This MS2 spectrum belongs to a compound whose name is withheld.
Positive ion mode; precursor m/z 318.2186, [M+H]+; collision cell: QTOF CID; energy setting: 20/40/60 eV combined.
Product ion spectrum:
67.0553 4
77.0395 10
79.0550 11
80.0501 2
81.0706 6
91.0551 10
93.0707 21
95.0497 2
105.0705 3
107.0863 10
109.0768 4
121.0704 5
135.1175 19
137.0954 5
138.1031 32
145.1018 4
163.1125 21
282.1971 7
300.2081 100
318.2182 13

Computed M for [M+H]+: 318.2186 - 1.0073 = 317.2113
Candidate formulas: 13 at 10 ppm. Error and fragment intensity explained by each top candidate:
C15H28FN3O3 -0.5 ppm, 78%
C16H32NO3P -2.1 ppm, 63%
C18H27N3O2 +3.1 ppm, 95%
C11H24FN9O +8.0 ppm, 96%
Rather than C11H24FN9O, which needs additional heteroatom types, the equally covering C18H27N3O2 is selected (+3.1 ppm, RDBE 7).
Diagnostic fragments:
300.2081 C18H26N3O+, loss of water (H2O)
163.1125 C11H15O+, loss of C7H13N3O
138.1031 C7H12N3+, loss of C11H16O2
135.1175 C10H15+, loss of C8H13N3O2
93.0707 C7H9+, loss of C11H19N3O2
79.0550 C6H7+, loss of C12H21N3O2
77.0395 C6H5+, loss of C12H23N3O2
Substructures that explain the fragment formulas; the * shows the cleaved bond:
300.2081 *C1(C2CCCCC2)CC(C(=O)NCc2cc(C)nc(C)n2)C1
163.1125 *C(=O)C1CC(*)(C2CCCCC2)C1
138.1031 *NCc1cc(C)nc(C)n1
135.1175 *C1CC(*)(C2CCCCC2)C1
Answer: C18H27N3O2, Cc1cc(CNC(=O)C2CC(O)(C3CCCCC3)C2)nc(C)n1
